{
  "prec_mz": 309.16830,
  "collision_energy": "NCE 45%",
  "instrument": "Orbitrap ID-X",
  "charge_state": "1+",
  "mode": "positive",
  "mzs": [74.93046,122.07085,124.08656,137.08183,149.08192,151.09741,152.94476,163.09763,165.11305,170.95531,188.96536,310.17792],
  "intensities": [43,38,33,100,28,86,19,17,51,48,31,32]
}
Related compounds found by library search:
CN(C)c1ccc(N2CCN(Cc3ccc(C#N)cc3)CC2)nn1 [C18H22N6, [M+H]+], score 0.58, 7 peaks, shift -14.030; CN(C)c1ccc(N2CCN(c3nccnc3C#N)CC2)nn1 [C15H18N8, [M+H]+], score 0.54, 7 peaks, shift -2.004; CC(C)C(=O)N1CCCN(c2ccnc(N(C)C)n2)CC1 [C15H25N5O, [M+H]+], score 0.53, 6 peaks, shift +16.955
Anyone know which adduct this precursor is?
[M]+
Formula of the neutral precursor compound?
C16H19N7
What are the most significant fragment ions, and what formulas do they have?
165.11305 C8H13N4+; 151.09741 C7H11N4+; 137.08183 C6H9N4+; 124.08656 C6H10N3+; 122.07085 C6H8N3+
